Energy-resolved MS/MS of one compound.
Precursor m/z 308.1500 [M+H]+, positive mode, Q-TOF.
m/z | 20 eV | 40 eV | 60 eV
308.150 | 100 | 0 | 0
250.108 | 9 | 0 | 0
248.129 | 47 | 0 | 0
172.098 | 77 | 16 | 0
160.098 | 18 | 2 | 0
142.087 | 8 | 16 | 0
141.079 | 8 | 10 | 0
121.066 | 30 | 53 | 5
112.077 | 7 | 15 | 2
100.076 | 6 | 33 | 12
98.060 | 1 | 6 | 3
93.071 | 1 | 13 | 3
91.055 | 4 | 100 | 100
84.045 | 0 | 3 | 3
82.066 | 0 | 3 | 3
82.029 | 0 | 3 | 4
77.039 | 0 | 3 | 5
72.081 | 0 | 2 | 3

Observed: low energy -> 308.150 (C16H22NO5+) base peak; high energy -> 91.055 (C7H7+) base peak.
Major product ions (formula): 248.129 C14H18NO3+, 172.098 C8H14NO3+, 160.098 C7H14NO3+, 142.087 C7H12NO2+, 121.066 C8H9O+, 112.077 C6H10NO+, 100.076 C5H10NO+, 93.071 C7H9+. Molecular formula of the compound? C16H21NO5. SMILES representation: COC(=O)C1CN(C(=O)COc2ccccc2C)CC(C)O1.
